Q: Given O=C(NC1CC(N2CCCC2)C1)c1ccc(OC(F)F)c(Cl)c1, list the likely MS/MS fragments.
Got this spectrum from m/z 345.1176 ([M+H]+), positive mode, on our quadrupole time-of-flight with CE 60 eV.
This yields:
| m/z (Th) | rel_int | annotation |
| :--- | :--- | :--- |
| 99.000 | 6.4 |  |
| 124.113 | 15.4 | C8H14N+ |
| 126.995 | 9.3 |  |
| 154.991 | 100.0 | C7H4ClO2+ |
| 204.987 | 12.8 | C8H4ClF2O2+ |
